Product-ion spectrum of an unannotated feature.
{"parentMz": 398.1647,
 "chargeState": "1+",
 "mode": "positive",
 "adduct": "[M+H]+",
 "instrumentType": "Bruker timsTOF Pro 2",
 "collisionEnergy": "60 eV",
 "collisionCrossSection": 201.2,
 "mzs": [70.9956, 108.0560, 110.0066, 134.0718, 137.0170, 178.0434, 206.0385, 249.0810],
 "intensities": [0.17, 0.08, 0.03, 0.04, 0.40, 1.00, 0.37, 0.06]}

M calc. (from [M+H]+): 398.1647 - 1.0073 = 397.1574 Da
Of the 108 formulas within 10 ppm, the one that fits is C20H23N5O2S (+0.4 ppm, RDBE 12).
Main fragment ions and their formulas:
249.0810 C11H13N4OS+, loss of C9H11NO
206.0385 C9H8N3OS+, loss of C11H16N2O
178.0434 C8H8N3S+, loss of C12H16N2O2
137.0170 C6H5N2S+, loss of C14H19N3O2
110.0066 C5H4NS+, loss of C15H20N4O2
Fragments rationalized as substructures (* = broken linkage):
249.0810 *CCN(*)C(=O)c1sc(-c2cnn(C)c2)nc1C
206.0385 *C(=O)c1sc(-c2cnn(C)c2)nc1C
178.0434 *c1sc(-c2cnn(C)c2)nc1C
Here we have 2-(2-methoxyphenyl)-1-[4-methyl-2-(1-methyl-1H-pyrazol-4-yl)-1,3-thiazole-5-carbonyl]piperazine, C20H23N5O2S, whose SMILES is COc1ccccc1C1CNCCN1C(=O)c1sc(-c2cnn(C)c2)nc1C.
